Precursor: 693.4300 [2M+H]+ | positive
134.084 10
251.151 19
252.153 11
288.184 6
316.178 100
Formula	C17H26N6O2
Fragments	316.178 C16H22N5O2+, 251.151 C12H19N4O2+, 134.084 C8H10N2+
Groups	lactam; secondary amine; pyrazole
Smiles	CCCCc1noc(CNC2CC(=O)N(C)C2c2cnn(C)c2C)n1
Instrument	Bruker timsTOF Pro 2
Collision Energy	40 eV
Ccs	266.1
